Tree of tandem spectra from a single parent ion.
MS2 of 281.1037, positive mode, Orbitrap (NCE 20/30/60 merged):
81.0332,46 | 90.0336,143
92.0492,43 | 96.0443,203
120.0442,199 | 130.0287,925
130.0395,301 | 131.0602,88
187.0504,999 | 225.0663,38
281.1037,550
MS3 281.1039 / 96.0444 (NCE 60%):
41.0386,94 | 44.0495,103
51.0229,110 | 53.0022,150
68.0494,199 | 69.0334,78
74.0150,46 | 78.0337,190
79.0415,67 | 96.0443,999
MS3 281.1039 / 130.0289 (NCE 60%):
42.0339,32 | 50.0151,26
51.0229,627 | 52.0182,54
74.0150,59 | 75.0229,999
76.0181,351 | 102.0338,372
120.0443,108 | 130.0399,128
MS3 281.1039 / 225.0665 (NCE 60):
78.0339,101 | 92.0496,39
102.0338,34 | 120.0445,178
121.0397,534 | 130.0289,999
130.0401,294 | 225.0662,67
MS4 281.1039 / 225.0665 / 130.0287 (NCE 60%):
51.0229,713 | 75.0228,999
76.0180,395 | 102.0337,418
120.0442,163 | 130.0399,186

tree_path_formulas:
C15H13N4O2+, minus C7H9N3O gives C8H4NO+
C15H13N4O2+, minus C2H4N2 gives C13H9N2O2+, minus C5H5NO gives C8H4NO+
{"adduct": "[M+H]+", "formula": "C15H12N4O2", "smiles": "Cc1noc(-c2ccccc2C(=O)Nc2ccncc2)n1"}
